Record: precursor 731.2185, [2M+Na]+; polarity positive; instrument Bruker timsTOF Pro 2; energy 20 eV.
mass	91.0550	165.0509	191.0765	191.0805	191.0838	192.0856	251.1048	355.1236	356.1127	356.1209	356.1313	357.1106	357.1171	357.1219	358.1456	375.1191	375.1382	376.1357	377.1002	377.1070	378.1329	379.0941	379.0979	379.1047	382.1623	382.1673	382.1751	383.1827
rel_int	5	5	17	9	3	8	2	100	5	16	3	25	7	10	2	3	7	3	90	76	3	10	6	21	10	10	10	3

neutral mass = 354.1135
formula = C20H19ClN2O2
smiles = N1C(=O)CCc2cc(C(=O)NC3(c4ccc(Cl)cc4)CCC3)ccc21
